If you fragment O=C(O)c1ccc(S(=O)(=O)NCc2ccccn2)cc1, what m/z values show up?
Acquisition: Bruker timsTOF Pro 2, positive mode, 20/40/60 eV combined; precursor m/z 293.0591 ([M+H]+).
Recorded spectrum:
strong (>30%): 293.0599 [C13H13N2O4S+] 92.0502 [C6H6N+]
medium (5-30%): 275.0489 [C13H11N2O3S+] 168.9961 [C7H5O3S+] 121.0293 [C7H5O2+] 107.0610 [C6H7N2+] 80.0501 [C5H6N+]
weak (<5%): 184.0070 [C7H6NO3S+] 165.9965 [C7H4NO2S+] 79.0423 [C5H5N+] 65.0393
CCS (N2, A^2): 167.9
